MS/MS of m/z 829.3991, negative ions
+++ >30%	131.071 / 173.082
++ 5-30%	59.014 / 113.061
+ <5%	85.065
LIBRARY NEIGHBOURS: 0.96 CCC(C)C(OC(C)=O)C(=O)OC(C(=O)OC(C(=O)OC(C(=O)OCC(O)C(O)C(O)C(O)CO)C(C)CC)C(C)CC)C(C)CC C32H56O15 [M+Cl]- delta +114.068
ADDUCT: [M+Cl]-
FORMULA: C38H66O17
PRECURSOR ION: C38H66ClO17-
DIAGNOSTIC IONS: 59.014 = acetate or sugar cross-ring ion
GROUPS: ester, alcohol
SMILES: CCC(C)C(OC(C)=O)C(=O)OC(C(=O)OC(C(=O)OC(C(=O)OC(C(=O)OCC(O)C(O)C(O)C(O)CO)C(C)CC)C(C)CC)C(C)CC)C(C)CC
INSTRUMENT: Orbitrap ID-X
COLLISION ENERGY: 60% (normalized)
